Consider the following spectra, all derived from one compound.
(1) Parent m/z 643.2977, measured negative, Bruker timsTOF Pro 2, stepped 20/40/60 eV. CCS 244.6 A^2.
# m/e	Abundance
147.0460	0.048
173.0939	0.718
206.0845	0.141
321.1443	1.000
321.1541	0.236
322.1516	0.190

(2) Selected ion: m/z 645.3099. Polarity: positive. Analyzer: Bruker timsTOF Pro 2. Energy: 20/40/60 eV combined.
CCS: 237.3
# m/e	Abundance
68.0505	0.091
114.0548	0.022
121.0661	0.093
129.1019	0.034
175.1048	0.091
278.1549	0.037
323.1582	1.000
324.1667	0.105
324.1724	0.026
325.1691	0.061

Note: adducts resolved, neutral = 322.1525 from 643.2977 as [2M-H]-; 322.1513 from 645.3099 as [2M+H]+.
Q: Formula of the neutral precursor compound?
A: C16H22N2O5
Q: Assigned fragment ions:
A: from the [2M-H]- precursor, 321.1443 C16H21N2O5-, 173.0939 C7H13N2O3-, 147.0460 C9H7O2-
Q: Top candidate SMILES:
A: COc1ccc(CC(=O)N2CC(O)C(N(C)CC(=O)O)C2)cc1
